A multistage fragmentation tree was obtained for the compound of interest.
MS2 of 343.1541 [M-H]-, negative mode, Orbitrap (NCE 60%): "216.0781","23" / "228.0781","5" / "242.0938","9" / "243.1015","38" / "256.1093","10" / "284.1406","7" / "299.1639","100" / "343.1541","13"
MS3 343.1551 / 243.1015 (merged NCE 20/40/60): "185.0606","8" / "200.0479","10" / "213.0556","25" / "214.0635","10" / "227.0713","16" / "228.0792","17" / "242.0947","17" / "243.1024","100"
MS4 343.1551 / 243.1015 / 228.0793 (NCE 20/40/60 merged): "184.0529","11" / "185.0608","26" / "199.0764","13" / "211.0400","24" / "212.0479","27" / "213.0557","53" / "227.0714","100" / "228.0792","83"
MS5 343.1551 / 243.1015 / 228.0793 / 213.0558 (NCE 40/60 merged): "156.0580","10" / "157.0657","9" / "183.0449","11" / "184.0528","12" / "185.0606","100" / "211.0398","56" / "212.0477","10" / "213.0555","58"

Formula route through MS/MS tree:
C20H23O5-, minus C5H8O2 gives C15H15O3-, minus CH3 gives C14H12O3-, minus CH3 gives C13H9O3-
Top-ranked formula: C20H24O5
Assign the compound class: Terpene lactones
Identify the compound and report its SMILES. C1(C)(C)CCCC23C(=O)OC(C(=O)c4cc(C(C)C)c(O)c(O)c42)C13
State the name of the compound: Galdosol
Organisms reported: Salvia canariensis, Salvia officinalis, Salvia mellifera, among others
